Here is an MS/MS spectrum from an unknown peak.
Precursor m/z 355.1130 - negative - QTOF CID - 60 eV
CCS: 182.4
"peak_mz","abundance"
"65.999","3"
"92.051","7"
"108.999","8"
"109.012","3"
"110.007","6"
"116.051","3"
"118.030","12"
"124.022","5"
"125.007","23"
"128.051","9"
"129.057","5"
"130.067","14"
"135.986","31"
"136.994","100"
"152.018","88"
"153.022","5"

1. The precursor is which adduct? [M-H]-
2. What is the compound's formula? C19H20N2O3S
3. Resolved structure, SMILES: CCOC(=O)c1cc(CC)sc1NC(=O)Cc1c[nH]c2ccccc12
